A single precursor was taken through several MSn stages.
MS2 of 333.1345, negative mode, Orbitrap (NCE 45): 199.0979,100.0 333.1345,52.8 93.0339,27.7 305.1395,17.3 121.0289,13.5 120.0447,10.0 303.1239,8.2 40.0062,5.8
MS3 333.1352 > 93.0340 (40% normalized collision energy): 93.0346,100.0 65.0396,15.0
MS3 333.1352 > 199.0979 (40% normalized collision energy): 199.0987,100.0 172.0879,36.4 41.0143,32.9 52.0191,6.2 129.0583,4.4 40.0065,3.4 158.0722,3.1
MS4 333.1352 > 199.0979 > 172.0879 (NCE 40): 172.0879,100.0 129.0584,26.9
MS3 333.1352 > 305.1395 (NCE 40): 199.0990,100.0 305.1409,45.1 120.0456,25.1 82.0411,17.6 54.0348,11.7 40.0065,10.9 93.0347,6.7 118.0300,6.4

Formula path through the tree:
C19H17N4O2- -(C13H12N4O)-> C6H5O-
C19H17N4O2- -(C8H6O2)-> C11H11N4- -(CHN)-> C10H10N3-
C19H17N4O2- -(CO)-> C18H17N4O-
{"adduct": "[M-H]-", "formula": "C19H18N4O2", "smiles": "Cc1ccc(-c2nnc(C)c(NCc3ccc4c(c3)OCO4)n2)cc1", "name": "N-[(2H-1,3-BENZODIOXOL-5-YL)METHYL]-6-METHYL-3-(4-METHYLPHENYL)-1,2,4-TRIAZIN-5-AMINE"}
